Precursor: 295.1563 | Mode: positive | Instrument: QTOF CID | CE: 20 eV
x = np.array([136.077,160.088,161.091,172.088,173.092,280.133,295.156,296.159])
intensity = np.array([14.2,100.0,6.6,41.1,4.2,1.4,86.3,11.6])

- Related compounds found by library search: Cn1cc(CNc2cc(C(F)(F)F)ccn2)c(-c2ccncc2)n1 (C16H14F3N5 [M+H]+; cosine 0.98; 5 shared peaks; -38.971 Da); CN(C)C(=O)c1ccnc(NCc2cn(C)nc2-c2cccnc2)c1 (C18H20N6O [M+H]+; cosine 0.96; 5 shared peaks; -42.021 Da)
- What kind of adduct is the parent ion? [M+H]+
- Formula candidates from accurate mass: C14H27FOS2 (+1.0 ppm), C16H23ClN2O (-2.9 ppm), C17H18N4O (+3.3 ppm), C11H20F2N4O3 (-4.5 ppm), C14H24F2O2S (+8.6 ppm); 21 CHNOPSFCl formulas within 10 ppm
- Molecular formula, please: C17H18N4O
- Annotate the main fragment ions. 172.088 C10H10N3+, 160.088 C9H10N3+, 136.077 C8H10NO+
- What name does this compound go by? 2-methoxy-N-[(4-methyl-5-phenyl-4H-1,2,4-triazol-3-yl)methyl]aniline
- Write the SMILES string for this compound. c1cccc(-c2nnc(CNc3ccccc3OC)n2C)c1
